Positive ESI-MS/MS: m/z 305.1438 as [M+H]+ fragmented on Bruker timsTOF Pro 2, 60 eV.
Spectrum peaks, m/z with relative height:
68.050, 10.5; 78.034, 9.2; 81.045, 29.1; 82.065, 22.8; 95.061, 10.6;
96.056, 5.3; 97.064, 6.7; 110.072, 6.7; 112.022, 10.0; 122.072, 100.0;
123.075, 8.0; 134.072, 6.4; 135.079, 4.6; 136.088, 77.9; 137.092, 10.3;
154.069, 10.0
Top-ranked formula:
C15H20N4OS
Hydrogen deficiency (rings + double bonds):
8
Annotated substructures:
thiazole
Q: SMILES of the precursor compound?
CC1CCc2c(sc(=O)n2Cc2nnc(C3CC3)n2C)C1
